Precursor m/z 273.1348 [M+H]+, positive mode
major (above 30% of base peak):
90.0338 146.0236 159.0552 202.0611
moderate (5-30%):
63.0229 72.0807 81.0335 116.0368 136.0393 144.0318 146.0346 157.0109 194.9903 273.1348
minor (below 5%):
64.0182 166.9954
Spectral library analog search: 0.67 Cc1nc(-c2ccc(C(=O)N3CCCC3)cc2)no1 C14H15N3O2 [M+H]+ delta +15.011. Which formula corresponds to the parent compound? C14H16N4O2. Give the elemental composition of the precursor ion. C14H17N4O2+. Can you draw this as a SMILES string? Cc1nnc(-c2ccc(NC(=O)N3CCCC3)cc2)o1. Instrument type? Orbitrap ID-X, MSn scans merged into one pseudo-MS2. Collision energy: stepped or merged NCE 20/30/40/60.
